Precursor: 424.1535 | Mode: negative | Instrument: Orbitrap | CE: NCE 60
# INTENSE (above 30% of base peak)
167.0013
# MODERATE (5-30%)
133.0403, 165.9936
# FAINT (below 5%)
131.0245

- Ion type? [M-H]-
- What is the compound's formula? C22H24ClN5O2
- Degrees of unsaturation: 13
- Chemical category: Benzimidazoles
- Any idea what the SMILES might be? O=c1[nH]c2ccccc2n1CCCN1CCC(n2c(=O)[nH]c3cc(Cl)ccc32)CC1
- Compound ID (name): domperidone
